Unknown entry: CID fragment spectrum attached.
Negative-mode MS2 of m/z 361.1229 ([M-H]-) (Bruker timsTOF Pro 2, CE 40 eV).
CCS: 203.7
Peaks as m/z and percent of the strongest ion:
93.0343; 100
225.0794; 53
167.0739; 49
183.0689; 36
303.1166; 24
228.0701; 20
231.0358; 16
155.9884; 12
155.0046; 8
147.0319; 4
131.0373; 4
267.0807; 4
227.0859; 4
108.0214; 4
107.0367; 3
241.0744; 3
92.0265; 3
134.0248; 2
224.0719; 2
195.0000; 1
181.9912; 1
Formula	C18H22N2O4S
Smiles	CC(C)N(C)S(=O)(=O)c1ccc(NC(=O)COc2ccccc2)cc1
Name	N-{4-[methyl(propan-2-yl)sulfamoyl]phenyl}-2-phenoxyacetamide
